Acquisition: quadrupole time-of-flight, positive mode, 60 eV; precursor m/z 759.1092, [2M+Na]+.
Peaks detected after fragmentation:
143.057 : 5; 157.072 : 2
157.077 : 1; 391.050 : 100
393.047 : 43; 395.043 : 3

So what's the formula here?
C16H17ClN2O4S
Main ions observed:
143.057 C7H8N2Na+
Degree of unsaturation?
9
Deduced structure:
c12cc(S(=O)(=O)N(C)C(C)c3ccccn3)c(Cl)cc1OCCO2
